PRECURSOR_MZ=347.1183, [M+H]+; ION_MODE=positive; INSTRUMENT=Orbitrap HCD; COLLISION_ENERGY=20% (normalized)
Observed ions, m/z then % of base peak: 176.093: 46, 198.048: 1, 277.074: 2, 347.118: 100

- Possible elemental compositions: C16H16ClFN6 (+0.4 ppm), C11H13F3N8O2 (-1.0 ppm), C13H25ClF2N2S2 (-1.6 ppm); 46 CHNOPSFCl formulas within 5 ppm
- Assigned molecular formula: C16H16ClFN6
- Assign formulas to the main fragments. 176.093 C8H10N5+
- Resolved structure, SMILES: Cn1cnc2c(N3CCN(c4ccc(F)c(Cl)c4)CC3)ncnc21
